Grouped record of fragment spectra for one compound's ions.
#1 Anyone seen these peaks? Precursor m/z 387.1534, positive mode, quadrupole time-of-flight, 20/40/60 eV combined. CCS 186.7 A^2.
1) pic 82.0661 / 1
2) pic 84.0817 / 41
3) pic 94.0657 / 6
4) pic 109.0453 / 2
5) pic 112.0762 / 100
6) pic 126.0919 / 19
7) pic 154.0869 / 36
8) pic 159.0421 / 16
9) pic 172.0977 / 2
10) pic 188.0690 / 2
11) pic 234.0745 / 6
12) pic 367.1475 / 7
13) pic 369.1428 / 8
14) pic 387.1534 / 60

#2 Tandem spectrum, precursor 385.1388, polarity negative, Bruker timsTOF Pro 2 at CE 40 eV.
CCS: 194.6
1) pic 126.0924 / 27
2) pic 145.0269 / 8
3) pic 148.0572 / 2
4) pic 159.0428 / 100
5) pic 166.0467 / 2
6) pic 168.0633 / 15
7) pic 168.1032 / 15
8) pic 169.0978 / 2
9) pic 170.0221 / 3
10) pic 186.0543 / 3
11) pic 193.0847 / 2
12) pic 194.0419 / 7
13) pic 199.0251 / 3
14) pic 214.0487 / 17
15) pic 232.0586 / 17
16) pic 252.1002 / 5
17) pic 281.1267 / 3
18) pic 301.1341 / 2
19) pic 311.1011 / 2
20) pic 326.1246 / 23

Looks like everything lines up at 386.1461 from 387.1534 as [M+H]+, 386.1461 from 385.1388 as [M-H]- neutral.
{"formula": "C18H21F3N2O4", "fragments": "from the [M+H]+ precursor, 369.1428 C18H20F3N2O3+; 159.0421 C8H6F3+; 126.0919 C7H12NO+; 112.0762 C6H10NO+; 84.0817 C5H10N+", "smiles": "CC(=O)N1CCC(C(=O)N(CC(=O)O)Cc2ccc(C(F)(F)F)cc2)CC1"}
